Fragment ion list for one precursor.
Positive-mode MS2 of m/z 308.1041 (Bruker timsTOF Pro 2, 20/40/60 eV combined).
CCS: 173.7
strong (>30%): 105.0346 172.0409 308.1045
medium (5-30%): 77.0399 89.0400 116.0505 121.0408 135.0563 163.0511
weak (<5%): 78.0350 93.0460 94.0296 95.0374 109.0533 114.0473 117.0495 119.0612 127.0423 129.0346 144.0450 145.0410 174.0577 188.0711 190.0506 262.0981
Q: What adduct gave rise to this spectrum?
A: [M+H]+
Q: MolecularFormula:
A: C17H13N3O3
Q: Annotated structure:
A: O=C(c1cc(-c2ccccc2)on1)N1CCOc2ncccc21
